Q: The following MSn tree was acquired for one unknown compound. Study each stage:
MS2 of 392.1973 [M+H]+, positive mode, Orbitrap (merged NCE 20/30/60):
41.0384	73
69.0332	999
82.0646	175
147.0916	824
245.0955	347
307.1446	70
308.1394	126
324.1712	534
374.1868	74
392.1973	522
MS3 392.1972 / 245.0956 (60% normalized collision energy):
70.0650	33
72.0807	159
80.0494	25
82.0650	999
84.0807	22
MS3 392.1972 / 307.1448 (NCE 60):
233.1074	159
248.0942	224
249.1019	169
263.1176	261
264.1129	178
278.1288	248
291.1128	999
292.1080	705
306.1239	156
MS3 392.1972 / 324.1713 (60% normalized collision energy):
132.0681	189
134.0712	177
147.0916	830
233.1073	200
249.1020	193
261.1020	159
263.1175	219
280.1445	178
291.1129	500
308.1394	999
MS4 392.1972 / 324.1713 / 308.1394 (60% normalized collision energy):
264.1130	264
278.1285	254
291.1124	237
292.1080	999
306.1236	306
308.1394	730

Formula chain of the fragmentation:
C23H26N3O3+, minus C4H7NO gives C19H19N2O2+
C23H26N3O3+, minus C4H4O gives C19H22N3O2+, minus CH4 gives C18H18N3O2+
1. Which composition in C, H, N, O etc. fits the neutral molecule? C23H25N3O3
2. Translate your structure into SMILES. CCC1=Nc2ccccc2N=C(NC(=O)C2CC2)C1c1ccc(OC)c(OC)c1
